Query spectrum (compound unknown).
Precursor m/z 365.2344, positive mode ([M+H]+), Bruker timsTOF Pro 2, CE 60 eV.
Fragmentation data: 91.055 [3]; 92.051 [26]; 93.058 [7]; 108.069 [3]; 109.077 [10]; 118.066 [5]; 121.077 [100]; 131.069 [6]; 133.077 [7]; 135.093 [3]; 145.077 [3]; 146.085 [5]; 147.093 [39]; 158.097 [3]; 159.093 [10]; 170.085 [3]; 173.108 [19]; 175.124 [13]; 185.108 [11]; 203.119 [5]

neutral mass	364.2263
precursor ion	C22H29N4O+
fragments	185.108 C12H13N2+, 175.124 C11H15N2+, 173.108 C11H13N2+, 159.093 C10H11N2+, 147.093 C9H11N2+, 121.077 C7H9N2+, 109.077 C6H9N2+, 92.051 C6H6N+
formula	C22H28N4O
rdbe	11
groups	amide, aniline nitrogen, benzene ring, pyridine, piperidine, pyrrolidine
smiles	Cc1ccc(N2CCC(C(=O)N3CCC(Nc4ccccc4)C3)CC2)nc1
